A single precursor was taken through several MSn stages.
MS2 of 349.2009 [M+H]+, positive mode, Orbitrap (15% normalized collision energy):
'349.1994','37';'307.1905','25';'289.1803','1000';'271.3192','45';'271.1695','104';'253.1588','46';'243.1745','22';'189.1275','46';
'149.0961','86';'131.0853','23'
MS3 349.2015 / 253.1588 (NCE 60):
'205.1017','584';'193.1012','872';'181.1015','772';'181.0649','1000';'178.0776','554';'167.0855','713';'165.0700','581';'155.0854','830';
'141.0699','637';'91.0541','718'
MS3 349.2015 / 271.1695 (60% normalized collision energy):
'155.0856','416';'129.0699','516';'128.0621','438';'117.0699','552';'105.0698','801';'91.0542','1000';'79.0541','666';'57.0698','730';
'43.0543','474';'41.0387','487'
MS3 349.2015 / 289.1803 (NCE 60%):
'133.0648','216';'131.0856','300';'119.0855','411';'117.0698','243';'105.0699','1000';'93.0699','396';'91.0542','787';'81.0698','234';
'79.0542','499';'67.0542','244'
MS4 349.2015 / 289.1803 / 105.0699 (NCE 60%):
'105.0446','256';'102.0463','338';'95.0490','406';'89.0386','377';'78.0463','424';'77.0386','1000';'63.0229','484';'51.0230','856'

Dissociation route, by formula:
C20H29O5+, minus C2H8O4 gives C18H21O+
C20H29O5+, minus C2H6O3 gives C18H23O2+
C20H29O5+, minus C2H4O2 gives C18H25O3+, minus C10H16O3 gives C8H9+
Which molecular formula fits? C20H28O5. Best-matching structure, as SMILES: CCC=CCC1C(=O)C=CC1(CCCCC1CCC(=O)O1)OC(C)=O.
